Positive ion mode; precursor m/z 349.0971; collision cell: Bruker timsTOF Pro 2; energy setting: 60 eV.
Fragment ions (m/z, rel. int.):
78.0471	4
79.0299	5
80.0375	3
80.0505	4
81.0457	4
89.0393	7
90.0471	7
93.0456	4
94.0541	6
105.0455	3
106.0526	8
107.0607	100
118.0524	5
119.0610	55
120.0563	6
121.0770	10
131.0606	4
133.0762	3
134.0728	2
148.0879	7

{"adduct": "[M+H]+", "neutral_mass": "348.0892", "formula": "C15H16N4O4S", "precursor_ion": "C15H17N4O4S+", "fragments": "148.0879 C8H10N3+; 121.0770 C7H9N2+; 119.0610 C7H7N2+; 107.0607 C6H7N2+; 106.0526 C6H6N2+; 94.0541 C5H6N2+; 90.0471 C7H6+; 89.0393 C7H5+", "smiles": "Cc1ccc([N+](=O)[O-])cc1S(=O)(=O)N1CCC(c2cnccn2)C1"}
